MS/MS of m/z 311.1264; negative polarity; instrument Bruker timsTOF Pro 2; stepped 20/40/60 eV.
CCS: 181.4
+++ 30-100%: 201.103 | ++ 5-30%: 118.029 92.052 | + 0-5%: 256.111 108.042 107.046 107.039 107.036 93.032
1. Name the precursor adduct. [M-H]-
2. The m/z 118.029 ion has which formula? C7H4NO-
3. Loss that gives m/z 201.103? C3H2N4O
4. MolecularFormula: C15H16N6O2
5. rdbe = 11
6. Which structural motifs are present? amide, benzene ring, piperidine
7. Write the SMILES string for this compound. c1(C2CCN(C(=O)Cn3cnnn3)CC2)nc2ccccc2o1
